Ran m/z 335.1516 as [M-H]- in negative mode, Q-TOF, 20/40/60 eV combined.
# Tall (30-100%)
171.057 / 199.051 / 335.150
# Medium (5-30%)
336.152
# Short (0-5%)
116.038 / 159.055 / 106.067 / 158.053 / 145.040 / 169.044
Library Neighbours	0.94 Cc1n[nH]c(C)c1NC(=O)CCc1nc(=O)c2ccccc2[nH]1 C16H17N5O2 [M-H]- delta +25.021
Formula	C19H20N4O2
Precursor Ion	C19H19N4O2-
Rdbe	12
Smiles	CC(c1ccccn1)N(C)C(=O)CCc1nc2ccccc2c(=O)[nH]1
